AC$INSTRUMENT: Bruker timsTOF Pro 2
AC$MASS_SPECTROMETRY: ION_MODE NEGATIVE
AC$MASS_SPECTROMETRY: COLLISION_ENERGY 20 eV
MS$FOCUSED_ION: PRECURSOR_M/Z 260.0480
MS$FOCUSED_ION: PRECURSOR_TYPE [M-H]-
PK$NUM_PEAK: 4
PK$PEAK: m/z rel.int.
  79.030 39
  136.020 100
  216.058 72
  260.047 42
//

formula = C12H8FN3O3
fragments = 216.058 C11H7FN3O-, 136.020 C7H3FNO-, 79.030 C4H3N2-
neutral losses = CO2 (carbon dioxide) to 216.058
smiles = N(C(=O)c1cncnc1)c1ccc(F)c(C(=O)O)c1
